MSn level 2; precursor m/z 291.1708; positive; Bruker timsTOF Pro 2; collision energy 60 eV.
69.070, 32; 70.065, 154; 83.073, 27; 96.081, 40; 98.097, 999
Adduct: [M+H]+
Candidate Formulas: C16H22N2O3 (+1.7 ppm), C14H27O4P (-4.0 ppm), C13H26N2O3S (-10.0 ppm); 14 CHNOPSFCl formulas within 10 ppm
Formula: C16H22N2O3
Fragments: 98.097 C6H12N+, 96.081 C6H10N+, 70.065 C4H8N+, 69.070 C5H9+
Smiles: O(C)C(=O)c1ccc(C)c(NC(=O)CN2CCCCC2)c1
